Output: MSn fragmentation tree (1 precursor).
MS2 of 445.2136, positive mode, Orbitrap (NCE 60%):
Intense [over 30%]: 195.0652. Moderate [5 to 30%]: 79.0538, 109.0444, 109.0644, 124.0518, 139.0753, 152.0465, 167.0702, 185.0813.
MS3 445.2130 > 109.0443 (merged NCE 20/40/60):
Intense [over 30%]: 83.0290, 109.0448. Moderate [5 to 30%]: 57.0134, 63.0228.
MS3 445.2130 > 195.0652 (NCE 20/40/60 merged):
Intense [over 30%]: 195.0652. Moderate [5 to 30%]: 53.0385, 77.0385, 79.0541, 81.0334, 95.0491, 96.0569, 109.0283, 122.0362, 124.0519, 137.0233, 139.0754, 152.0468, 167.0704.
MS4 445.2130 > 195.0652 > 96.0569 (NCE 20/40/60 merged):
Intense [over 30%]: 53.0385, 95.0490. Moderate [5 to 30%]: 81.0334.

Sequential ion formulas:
C24H30FN2O5+ -(C17H24N2O5)-> C7H6F+
C24H30FN2O5+ -(C14H19FN2O)-> C10H11O4+ -(C4H3O3)-> C6H8O+
1. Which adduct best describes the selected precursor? [M+H]+
2. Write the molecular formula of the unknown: C24H29FN2O5
3. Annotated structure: COc1cc(C(=O)N2CCCC(C)(C(=O)NCc3ccc(F)cc3)C2)cc(OC)c1OC
